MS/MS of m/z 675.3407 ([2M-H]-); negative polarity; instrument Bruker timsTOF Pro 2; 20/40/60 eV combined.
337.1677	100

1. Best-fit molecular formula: C19H22N4O2
